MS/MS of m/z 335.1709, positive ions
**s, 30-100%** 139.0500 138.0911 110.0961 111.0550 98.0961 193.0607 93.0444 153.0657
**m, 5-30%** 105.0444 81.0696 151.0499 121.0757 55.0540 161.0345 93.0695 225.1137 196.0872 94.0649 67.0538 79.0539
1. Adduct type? [M+H]+
2. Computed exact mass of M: 334.1641
3. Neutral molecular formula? C16H22N4O4
4. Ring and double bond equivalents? 8
5. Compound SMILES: COC(=O)c1cccc(NC(=O)CNC2(C(N)=O)CCCCC2)n1
6. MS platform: Orbitrap ID-X
7. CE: NCE 60%
